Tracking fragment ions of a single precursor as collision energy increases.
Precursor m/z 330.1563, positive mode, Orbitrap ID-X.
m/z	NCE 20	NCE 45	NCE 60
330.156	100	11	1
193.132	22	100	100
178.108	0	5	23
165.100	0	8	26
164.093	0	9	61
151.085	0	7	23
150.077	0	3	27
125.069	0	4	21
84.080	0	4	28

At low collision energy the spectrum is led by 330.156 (C16H20N5O3+); at high energy, 193.132 (C9H15N5+) takes over.
Adduct:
[M+H]+
Annotate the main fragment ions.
193.132 C9H15N5+, 178.108 C8H12N5+, 165.100 C7H11N5+, 164.093 C7H10N5+, 151.085 C6H9N5+, 150.077 C6H8N5+, 125.069 C4H7N5+, 84.080 C5H10N+
What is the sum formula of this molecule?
C16H19N5O3
Annotated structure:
Nc1nc(COc2ccc3c(c2)OCO3)nc(N2CCCCC2)n1
